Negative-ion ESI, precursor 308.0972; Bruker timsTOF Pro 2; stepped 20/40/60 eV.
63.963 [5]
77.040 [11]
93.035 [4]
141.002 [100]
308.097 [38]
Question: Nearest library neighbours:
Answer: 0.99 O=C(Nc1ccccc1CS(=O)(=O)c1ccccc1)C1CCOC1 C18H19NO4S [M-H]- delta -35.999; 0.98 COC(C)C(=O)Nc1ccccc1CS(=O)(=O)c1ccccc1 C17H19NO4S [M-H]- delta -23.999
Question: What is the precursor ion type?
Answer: [M-H]-
Question: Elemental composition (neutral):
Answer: C15H19NO4S
Question: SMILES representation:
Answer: O=C(O)C1CC2CCCCC2N1S(=O)(=O)c1ccccc1
Question: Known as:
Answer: 1-(benzenesulfonyl)-octahydro-1H-indole-2-carboxylic acid
